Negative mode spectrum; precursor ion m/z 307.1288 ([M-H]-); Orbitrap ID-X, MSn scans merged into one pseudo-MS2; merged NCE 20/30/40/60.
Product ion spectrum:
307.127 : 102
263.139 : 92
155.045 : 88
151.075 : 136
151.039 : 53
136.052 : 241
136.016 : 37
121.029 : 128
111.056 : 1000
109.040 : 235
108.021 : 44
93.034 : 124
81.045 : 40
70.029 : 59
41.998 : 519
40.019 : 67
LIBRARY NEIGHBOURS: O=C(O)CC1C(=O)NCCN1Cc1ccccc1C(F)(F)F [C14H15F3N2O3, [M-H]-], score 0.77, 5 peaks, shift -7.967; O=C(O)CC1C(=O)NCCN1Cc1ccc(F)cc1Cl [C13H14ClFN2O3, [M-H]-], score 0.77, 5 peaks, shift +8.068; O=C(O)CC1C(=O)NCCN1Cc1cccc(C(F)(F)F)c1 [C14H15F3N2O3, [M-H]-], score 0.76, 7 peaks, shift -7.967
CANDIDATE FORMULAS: C10H21ClN6O3 (-0.9 ppm), C15H23ClF2O2 (+2.0 ppm), C13H22F2N2O2S (-3.0 ppm), C15H20N2O5 (-3.7 ppm), C14H26FO2PS (-4.7 ppm); 15 CHNOPSFCl formulas within 5 ppm
FORMULA: C15H20N2O5
PRECURSOR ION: C15H19N2O5-
FRAGMENTS: 136.052 C8H8O2-, 111.056 C5H7N2O-, 41.998 CNO-
SMILES: COc1cc(CN2CCNC(=O)C2CC(=O)O)cc(OC)c1
